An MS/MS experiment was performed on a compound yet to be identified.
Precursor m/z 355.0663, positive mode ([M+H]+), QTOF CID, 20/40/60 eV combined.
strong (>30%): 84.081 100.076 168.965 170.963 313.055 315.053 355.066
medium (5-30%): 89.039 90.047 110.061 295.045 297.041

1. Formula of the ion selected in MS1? C15H20BrN2O3+
2. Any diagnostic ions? 84.081 = tetrahydropyridinium (piperidine type)
3. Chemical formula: C15H19BrN2O3
4. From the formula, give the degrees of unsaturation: 7
5. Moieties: amide, alcohol, benzene ring, piperidine, aryl bromide
6. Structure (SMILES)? CC(=O)N1CCCC(O)(C(=O)NCc2cccc(Br)c2)C1
